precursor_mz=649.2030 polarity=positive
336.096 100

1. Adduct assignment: [2M+Na]+
2. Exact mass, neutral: 313.1063
3. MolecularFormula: C16H15N3O4
4. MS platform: Bruker timsTOF Pro 2
5. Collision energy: 40 eV
6. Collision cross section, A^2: 247.4
